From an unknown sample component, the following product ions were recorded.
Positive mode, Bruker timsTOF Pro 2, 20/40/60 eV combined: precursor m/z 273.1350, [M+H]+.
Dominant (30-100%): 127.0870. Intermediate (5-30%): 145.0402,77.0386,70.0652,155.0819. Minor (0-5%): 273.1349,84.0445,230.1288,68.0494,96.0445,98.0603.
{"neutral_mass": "272.1273", "formula": "C14H16N4O2", "rdbe": "9", "smiles": "N1(C)CCC(N(C)c2nc(-c3ccccc3)no2)C1=O"}
